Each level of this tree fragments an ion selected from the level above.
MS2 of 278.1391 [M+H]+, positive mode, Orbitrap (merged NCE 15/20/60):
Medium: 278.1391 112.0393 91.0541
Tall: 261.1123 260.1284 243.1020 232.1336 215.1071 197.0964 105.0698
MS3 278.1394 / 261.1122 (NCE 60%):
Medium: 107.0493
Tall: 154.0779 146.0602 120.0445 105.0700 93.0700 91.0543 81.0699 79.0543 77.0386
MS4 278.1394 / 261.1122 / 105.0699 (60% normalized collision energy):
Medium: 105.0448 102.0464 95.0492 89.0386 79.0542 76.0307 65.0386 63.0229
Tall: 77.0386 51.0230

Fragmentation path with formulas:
C15H20NO4+, minus H3N gives C15H17O4+, minus C7H8O4 gives C8H9+
What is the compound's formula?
C15H19NO4
Which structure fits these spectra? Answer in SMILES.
CC(=CC(=O)CC12C(=O)OC3(C)CCC1CC32)C(N)=O
Exam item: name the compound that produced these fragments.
Pinthunamide
